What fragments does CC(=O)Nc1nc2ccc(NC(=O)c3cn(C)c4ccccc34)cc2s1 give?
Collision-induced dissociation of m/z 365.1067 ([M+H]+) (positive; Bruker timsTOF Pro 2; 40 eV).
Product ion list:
130.066 = 4 = C9H8N+
132.081 = 7 = C9H10N+
158.060 = 100 = C10H8NO+
166.044 = 36 = C7H8N3S+
167.028 = 7
192.023 = 35 = C8H6N3OS+
323.097 = 70 = C17H15N4OS+
Collision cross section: 194.7
